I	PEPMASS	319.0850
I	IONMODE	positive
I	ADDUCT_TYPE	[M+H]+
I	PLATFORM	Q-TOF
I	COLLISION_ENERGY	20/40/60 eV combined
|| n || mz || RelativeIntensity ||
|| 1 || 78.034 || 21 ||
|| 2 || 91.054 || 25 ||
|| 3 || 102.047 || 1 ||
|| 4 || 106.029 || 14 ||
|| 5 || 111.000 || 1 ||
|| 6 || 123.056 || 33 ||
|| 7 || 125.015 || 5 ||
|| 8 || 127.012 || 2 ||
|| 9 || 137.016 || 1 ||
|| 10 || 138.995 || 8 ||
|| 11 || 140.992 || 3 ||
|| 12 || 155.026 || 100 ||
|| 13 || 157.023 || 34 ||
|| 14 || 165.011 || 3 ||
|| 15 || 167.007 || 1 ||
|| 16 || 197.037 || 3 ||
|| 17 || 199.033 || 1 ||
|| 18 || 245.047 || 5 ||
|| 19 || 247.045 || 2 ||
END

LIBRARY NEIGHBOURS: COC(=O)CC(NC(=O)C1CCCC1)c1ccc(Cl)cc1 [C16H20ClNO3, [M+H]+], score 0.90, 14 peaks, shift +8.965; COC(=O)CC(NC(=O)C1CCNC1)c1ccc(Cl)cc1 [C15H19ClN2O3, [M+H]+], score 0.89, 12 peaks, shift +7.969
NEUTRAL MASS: 318.0771
FORMULA: C16H15ClN2O3
FRAGMENTS: 155.026 C8H8ClO+, 123.056 C6H7N2O+, 91.054 C7H7+
SMILES: COC(=O)CC(NC(=O)c1ccccn1)c1ccc(Cl)cc1
NAME: methyl 3-(4-chlorophenyl)-3-[(pyridin-2-yl)formamido]propanoate
